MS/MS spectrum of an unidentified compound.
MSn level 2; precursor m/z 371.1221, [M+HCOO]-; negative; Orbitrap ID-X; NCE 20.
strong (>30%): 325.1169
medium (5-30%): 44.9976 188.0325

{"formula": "C16H17F3N2O2", "smiles": "Cn1cccc1C(O)CCNC(=O)c1cccc(C(F)(F)F)c1"}
